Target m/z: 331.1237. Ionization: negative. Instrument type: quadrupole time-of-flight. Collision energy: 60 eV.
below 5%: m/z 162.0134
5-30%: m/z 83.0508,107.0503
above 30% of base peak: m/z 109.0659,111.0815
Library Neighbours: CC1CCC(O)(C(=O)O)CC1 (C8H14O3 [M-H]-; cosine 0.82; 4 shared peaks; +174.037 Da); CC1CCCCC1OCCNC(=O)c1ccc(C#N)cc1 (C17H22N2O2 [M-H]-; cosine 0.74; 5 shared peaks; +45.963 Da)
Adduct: [M-H]-
Formula: C16H20N4O2S
Precursor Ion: C16H19N4O2S-
Fragments: 162.0134 C7H4N3S-; 111.0815 C7H11O-; 109.0659 C7H9O-; 107.0503 C7H7O-; 83.0508 C5H7O-
Rdbe: 9
Smiles: CC1(CNC(=O)c2cnc(-c3ncccn3)s2)CCCCC1O
